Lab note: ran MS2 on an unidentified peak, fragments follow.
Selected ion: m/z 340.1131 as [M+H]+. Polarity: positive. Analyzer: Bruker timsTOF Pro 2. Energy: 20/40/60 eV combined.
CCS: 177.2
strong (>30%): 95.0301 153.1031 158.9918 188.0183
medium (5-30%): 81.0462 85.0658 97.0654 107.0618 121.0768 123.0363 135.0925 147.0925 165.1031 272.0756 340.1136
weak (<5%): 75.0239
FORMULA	C15H18FN3O3S
GROUPS	sulfonamide; benzene ring; pyrazole; aryl fluoride
SMILES	O=S(=O)(NCC1CCCOC1c1cn[nH]c1)c1ccccc1F
